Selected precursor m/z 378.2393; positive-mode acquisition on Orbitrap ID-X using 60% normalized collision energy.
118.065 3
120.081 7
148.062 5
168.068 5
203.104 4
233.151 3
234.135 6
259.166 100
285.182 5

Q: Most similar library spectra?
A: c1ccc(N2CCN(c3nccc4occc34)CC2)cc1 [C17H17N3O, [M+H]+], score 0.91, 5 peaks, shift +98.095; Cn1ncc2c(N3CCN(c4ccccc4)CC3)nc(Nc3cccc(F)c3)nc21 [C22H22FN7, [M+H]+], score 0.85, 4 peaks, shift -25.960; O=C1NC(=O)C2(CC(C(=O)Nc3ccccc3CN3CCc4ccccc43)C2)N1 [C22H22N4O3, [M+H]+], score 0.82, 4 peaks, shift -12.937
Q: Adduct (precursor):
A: [M+H]+
Q: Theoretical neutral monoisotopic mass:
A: 377.2328
Q: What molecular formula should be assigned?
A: C21H27N7
Q: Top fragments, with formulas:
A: 285.182 C15H21N6+, 259.166 C13H19N6+, 203.104 C9H11N6+, 148.062 C6H6N5+, 120.081 C8H10N+
Q: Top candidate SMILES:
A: Cn1ncc2c(N3CCCCC3)nc(N3CCN(c4ccccc4)CC3)nc21
